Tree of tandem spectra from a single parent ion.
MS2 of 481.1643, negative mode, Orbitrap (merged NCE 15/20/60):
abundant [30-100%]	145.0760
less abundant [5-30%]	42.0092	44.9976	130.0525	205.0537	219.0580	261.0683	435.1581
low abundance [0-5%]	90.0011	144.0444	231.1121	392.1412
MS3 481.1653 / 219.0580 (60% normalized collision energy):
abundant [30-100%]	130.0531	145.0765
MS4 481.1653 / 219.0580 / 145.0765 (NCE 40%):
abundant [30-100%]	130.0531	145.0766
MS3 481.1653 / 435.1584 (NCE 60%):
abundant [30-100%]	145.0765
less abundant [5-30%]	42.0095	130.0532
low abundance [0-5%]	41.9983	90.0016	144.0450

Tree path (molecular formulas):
C23H25N6O4S-, minus C14H16NO4 gives C9H9N5S-, minus N3S gives C9H9N2-
C23H25N6O4S-, minus CH2O2 gives C22H23N6O2S-
Adduct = [M+HCOO]-
Formula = C22H24N6O2S
Smiles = CCc1ccccc1-n1nnnc1SCC(=O)NCCc1c[nH]c2cc(OC)ccc12
